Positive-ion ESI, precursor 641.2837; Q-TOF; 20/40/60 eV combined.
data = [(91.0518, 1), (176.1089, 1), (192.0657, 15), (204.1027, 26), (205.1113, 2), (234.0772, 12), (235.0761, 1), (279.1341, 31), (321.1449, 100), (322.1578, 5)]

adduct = [2M+H]+
neutral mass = 320.1372
formula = C16H20N2O5
fragments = 321.1449 C16H21N2O5+; 279.1341 C14H19N2O4+; 204.1027 C12H14NO2+
smiles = CC(=O)OCC(=O)NCc1ccc(C(=O)N2CCOCC2)cc1
